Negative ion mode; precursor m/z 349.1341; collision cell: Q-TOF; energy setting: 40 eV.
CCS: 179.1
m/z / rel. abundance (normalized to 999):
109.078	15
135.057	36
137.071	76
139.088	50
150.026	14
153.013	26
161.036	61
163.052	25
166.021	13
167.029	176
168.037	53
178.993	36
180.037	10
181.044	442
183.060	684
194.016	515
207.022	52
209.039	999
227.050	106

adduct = [M-H]-
formula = C16H22N4O3S
smiles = CSc1nc(C)c(CCC(=O)OCCc2c(C)n[nH]c2C)c(=O)[nH]1
